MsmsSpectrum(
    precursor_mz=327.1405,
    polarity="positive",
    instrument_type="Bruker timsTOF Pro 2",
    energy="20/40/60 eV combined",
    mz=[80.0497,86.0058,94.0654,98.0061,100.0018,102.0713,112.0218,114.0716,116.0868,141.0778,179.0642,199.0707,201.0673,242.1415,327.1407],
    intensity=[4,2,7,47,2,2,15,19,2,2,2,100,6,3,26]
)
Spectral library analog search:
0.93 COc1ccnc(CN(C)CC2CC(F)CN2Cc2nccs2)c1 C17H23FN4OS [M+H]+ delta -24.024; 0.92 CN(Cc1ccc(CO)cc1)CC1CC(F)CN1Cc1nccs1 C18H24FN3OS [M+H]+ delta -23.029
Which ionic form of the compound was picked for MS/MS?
[M+H]+
Which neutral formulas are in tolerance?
C13H25ClFN2O2P (+1.8 ppm), C13H19FN6OS (+2.2 ppm), C17H21ClF2N2 (-8.9 ppm); 50 CHNOPSFCl formulas within 10 ppm
Which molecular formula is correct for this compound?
C13H19FN6OS
For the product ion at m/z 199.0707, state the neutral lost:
C4H8N4O
Best-matching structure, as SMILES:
CN(Cc1nc(=O)[nH][nH]1)CC1CC(F)CN1Cc1nccs1
